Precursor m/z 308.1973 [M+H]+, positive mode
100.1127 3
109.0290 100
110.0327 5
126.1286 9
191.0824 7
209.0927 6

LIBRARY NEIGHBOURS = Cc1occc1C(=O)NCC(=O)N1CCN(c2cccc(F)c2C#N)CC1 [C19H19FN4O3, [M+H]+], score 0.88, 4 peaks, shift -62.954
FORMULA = C16H25N3O3
SMILES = Cc1occc1C(=O)NCC(=O)NCCN1CCCCC1C
INSTRUMENT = Bruker timsTOF Pro 2
COLLISION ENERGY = 40 eV
CCS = 170.9
